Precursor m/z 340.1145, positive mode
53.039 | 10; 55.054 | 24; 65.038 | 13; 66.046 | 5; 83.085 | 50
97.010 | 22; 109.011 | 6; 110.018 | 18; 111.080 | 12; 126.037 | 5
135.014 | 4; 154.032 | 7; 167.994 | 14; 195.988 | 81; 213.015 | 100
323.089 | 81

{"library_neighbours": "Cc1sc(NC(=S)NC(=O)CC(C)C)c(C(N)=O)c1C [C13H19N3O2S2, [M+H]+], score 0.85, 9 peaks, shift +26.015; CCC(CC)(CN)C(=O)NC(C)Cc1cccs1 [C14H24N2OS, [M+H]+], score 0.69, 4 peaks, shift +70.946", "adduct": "[M+H]+", "neutral_mass": "339.1075", "formula": "C15H21N3O2S2", "precursor_ion": "C15H22N3O2S2+", "fragments": "323.089 C15H19N2O2S2+, 213.015 C8H9N2OS2+, 195.988 C8H6NOS2+, 83.085 C6H11+, 55.054 C4H7+", "neutral_losses": "H3N (ammonia) to 323.089", "smiles": "Cc1sc(NC(=S)NC(=O)C2CCCCC2)c(C(N)=O)c1C", "instrument": "Orbitrap ID-X, MSn scans merged into one pseudo-MS2", "collision_energy": "stepped or merged NCE 20/30/40/60"}
